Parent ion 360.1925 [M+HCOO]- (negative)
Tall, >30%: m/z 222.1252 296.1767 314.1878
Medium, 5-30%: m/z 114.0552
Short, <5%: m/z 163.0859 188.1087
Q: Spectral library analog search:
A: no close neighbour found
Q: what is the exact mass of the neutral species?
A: 315.1947
Q: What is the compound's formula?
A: C18H25N3O2
Q: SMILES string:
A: Cc1n[nH]c(C)c1CC(C)C(=O)NCC(O)Cc1ccccc1
Q: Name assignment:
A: 3-(3,5-dimethyl-1H-pyrazol-4-yl)-N-(2-hydroxy-3-phenylpropyl)-2-methylpropanamide
Q: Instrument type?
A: Bruker timsTOF Pro 2
Q: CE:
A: 20/40/60 eV combined
Q: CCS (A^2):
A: 186.7
